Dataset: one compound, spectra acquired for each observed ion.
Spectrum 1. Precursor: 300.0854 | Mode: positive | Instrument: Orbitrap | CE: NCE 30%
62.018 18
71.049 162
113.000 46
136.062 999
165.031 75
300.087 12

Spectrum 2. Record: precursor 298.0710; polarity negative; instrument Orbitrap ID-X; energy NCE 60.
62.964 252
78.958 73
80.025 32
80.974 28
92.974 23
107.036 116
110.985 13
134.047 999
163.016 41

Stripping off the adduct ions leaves 299.0781 from 300.0854 as [M+H]+; 299.0783 from 298.0710 as [M-H]-.
1. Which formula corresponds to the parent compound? C10H14N5O4P
2. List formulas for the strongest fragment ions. from the [M+H]+ precursor, 165.031 C5H10O4P+; 136.062 C5H6N5+; 113.000 CH6O4P+; 71.049 C4H7O+
3. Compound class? Purines and purine derivatives
4. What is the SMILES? Nc1ncc2ncn(CC3(OCP(=O)(O)O)CC3)c2n1
5. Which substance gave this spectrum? Besifovir
